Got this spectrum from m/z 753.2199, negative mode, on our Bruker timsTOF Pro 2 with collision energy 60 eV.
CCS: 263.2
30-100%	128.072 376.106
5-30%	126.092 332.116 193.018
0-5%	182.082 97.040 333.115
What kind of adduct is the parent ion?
[2M-H]-
From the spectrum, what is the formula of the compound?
C18H20ClN3O4
Which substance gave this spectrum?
1-{4-[3-(4-chlorophenyl)-1,2,4-oxadiazol-5-yl]butanoyl}piperidine-3-carboxylic acid
In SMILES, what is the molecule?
O=C(O)C1CCCN(C(=O)CCCc2nc(-c3ccc(Cl)cc3)no2)C1
